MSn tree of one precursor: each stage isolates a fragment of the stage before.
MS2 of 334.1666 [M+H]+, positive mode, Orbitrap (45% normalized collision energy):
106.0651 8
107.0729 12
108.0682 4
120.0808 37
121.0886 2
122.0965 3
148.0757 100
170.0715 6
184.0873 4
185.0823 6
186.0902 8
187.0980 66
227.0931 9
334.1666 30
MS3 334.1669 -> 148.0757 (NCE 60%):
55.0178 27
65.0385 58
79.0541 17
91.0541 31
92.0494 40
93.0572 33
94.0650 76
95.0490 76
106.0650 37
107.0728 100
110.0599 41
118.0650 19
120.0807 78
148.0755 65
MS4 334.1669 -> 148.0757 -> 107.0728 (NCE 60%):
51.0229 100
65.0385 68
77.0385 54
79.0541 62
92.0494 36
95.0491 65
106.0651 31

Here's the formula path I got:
C19H20N5O+ -(C10H10N4)-> C9H10NO+ -(C2HO)-> C7H9N+
{"formula": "C19H19N5O", "smiles": "Cc1cncc(CCC(=O)Nc2ccc(Nc3ncccn3)cc2)c1"}
